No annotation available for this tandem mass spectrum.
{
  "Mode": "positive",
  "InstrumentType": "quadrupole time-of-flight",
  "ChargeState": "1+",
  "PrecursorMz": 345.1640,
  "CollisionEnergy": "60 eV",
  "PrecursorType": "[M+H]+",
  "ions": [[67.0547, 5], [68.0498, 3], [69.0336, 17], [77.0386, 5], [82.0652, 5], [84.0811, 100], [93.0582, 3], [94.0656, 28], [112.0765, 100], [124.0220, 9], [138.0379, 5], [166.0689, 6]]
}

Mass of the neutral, [M+H]+ basis: 345.1640 - 1.0073 = 344.1567 Da
For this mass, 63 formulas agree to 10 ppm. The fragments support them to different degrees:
C16H25FN2O3S -0.8 ppm, 100%
C19H24N2O2S +2.5 ppm, 100%
C11H20N8O5 +3.1 ppm, 95%
C16H22F2N2O4 +5.7 ppm, 95%
Candidate C19H24N2O2S preferred (+2.5 ppm, RDBE 9); candidates such as C16H25FN2O3S achieve the same coverage only with more heteroatom kinds.
Formulas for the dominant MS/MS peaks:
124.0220 C6H6NS+, loss of C13H19NO2
112.0765 C6H10NO+, loss of C13H15NOS
94.0656 C6H8N+, loss of C13H17NO2S
84.0811 C5H10N+, loss of C14H15NO2S; tetrahydropyridinium (piperidine type)
69.0336 C4H5O+, loss of C15H20N2OS
Final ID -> C1CSc2ccccc2N(C(=O)C2CCN(C(=O)C3CC3)CC2)C1 | C19H24N2O2S
